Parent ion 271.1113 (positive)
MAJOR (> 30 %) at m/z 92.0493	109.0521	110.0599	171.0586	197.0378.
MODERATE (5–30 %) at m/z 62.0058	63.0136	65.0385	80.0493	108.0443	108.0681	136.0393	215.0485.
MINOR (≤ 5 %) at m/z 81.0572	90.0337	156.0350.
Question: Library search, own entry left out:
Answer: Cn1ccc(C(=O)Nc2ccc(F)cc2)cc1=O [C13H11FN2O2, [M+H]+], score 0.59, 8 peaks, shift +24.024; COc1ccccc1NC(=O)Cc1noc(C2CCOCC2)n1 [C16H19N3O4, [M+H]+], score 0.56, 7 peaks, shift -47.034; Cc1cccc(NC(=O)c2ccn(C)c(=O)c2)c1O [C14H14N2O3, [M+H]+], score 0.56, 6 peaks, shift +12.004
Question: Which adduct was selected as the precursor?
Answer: [M+H]+
Question: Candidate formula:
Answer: C12H18N2O3S
Question: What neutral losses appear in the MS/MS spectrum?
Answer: C4H8 (butene) to 215.0485; C5H8O2 (a Boc group, as isobutene + CO2) to 171.0586
Question: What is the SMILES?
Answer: CC(C)(C)OC(=O)Nc1cccc(S(C)(=N)=O)c1
Question: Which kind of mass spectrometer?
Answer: Orbitrap ID-X
Question: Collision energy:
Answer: NCE 60
